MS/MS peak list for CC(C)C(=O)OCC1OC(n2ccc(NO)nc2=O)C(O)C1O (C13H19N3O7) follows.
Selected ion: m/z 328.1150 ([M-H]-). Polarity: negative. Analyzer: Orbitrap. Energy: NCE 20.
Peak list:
Abundant (above 30% of base peak): 328.1136,168.0405,126.0301
Less abundant (5-30%): 240.0612,192.0405,125.0349,108.0322,87.0445
